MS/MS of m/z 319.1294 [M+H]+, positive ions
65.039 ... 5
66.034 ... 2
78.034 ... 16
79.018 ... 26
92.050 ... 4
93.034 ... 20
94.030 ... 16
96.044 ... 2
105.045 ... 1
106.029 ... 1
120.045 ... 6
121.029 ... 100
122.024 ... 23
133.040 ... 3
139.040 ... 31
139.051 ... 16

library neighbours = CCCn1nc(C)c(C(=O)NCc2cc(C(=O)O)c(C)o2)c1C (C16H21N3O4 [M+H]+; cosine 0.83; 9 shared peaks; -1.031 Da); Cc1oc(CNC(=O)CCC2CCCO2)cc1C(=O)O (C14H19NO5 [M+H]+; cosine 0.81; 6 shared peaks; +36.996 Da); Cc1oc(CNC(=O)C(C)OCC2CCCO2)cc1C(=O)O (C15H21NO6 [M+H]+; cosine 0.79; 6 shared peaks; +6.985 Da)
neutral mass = 318.1216
formula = C16H18N2O5
fragments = 139.040 C7H7O3+; 121.029 C7H5O2+; 79.018 C5H3O+
rdbe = 9
name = 2-methyl-5-({[6-(propan-2-yloxy)pyridin-3-yl]formamido}methyl)furan-3-carboxylic acid
smiles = Cc1oc(CNC(=O)c2ccc(OC(C)C)nc2)cc1C(=O)O
instrument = Bruker timsTOF Pro 2
collision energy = 60 eV
ccs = 188.4
